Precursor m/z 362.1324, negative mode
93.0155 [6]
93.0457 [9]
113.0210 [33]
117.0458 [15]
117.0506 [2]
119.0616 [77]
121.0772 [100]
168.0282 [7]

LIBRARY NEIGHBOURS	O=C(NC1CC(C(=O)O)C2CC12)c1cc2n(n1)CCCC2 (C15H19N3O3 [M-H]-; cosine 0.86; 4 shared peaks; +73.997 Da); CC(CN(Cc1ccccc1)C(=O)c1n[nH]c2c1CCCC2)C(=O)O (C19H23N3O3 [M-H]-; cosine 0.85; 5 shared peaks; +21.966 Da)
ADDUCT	[M-H]-
NEUTRAL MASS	363.1394
CANDIDATE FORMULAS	C18H19F2N3O3 (+0.6 ppm), C13H22F5N3OS (-1.9 ppm), C17H27Cl2NO3 (+7.9 ppm); 81 CHNOPSFCl formulas within 10 ppm
FORMULA	C18H19F2N3O3
SMILES	O=C(O)CCN(Cc1ccc(F)c(F)c1)C(=O)c1n[nH]c2c1CCCC2
INSTRUMENT	Bruker timsTOF Pro 2
COLLISION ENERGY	60 eV
CCS	187.9
